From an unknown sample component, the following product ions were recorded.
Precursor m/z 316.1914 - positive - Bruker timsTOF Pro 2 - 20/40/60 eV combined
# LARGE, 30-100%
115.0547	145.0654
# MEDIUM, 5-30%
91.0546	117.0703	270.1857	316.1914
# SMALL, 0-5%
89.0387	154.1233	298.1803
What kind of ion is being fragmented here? [M+H]+
Annotated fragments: 145.0654 C10H9O+, 115.0547 C9H7+, 91.0546 C7H7+
Peak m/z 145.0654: C10H9O+
If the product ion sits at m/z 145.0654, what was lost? C9H17NO2
Which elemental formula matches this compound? C19H25NO3
Equivalents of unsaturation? 8
Can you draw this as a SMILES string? CC(C)(C(=O)O)C1CCCN(C(=O)c2cccc(C3CC3)c2)C1
